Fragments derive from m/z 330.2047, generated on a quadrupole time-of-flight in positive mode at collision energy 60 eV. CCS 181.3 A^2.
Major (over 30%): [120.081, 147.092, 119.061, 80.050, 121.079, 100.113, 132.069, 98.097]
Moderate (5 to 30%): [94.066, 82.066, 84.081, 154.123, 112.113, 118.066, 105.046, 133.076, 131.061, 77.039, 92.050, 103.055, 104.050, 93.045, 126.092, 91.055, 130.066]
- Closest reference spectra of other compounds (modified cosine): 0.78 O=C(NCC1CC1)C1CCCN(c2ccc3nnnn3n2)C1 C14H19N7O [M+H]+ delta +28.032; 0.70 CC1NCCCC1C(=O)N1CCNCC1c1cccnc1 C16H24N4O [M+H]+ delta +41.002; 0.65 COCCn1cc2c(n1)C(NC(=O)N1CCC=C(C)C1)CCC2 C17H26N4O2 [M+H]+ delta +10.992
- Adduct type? [M+H]+
- From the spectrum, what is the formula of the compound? C16H23N7O
- Substructures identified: amide, piperidine
- Annotated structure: C1(C(=O)N2CCCCCC2)CCCN(c2ccc3nnnn3n2)C1
